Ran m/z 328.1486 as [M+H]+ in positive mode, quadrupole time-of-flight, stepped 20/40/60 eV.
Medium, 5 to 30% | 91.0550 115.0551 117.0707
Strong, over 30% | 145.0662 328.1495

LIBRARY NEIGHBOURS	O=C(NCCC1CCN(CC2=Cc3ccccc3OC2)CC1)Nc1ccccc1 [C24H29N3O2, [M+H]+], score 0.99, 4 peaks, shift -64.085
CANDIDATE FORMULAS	C15H22FN3O2S (-1.1 ppm), C18H21N3OS (+2.4 ppm), C12H23F2N3O3S (-4.6 ppm), C13H21F4N3S (+6.4 ppm), C11H18FN9S (+7.1 ppm); 41 CHNOPSFCl formulas within 10 ppm
FORMULA	C18H21N3OS
PRECURSOR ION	C18H22N3OS+
RDBE	10
GROUPS	amide, secondary amine, benzene ring, piperidine, thiazole
SMILES	O=C(Nc1nc(C2CCNCC2)cs1)c1ccc2c(c1)CCC2
